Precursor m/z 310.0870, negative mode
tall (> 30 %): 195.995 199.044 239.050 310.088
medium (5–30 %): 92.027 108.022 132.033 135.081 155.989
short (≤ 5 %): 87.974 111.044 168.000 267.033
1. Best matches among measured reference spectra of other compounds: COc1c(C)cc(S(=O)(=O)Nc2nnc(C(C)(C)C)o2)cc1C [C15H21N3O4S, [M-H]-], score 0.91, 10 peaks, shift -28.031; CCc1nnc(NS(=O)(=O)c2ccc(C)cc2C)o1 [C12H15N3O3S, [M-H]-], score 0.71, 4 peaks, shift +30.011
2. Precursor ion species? [M-H]-
3. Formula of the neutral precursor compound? C13H17N3O4S
4. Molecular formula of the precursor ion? C13H16N3O4S-
5. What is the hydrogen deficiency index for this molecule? 7
6. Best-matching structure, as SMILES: c1(S(=O)(=O)Nc2nnc(CC)o2)ccc(OC(C)C)cc1
7. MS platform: Bruker timsTOF Pro 2
8. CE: 20/40/60 eV combined
9. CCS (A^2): 177.8
